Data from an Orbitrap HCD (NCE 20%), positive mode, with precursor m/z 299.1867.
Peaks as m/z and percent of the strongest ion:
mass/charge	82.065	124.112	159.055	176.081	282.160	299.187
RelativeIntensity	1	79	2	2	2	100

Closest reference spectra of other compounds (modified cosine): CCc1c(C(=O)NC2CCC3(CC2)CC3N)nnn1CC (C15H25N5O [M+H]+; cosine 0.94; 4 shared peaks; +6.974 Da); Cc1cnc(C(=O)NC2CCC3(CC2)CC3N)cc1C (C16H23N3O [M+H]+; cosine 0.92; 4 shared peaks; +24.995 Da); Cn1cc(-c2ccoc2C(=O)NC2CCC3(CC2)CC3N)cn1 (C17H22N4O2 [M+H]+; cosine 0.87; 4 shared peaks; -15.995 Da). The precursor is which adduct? [M+H]+. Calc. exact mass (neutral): 298.1794. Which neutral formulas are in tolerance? C17H22N4O (+0.2 ppm), C9H24ClFN8 (-0.8 ppm), C9H26N6O3S (+2.4 ppm), C14H23FN4O2 (-3.6 ppm), C16H26O5 (+4.7 ppm); 8 CHNOPSFCl formulas within 5 ppm. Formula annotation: C17H22N4O. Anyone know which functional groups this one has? amide, secondary amine, benzene ring, piperidine, pyrazole. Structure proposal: C1CC2CC(NC(=O)c3nn(C)c4ccccc34)CC(C1)N2.
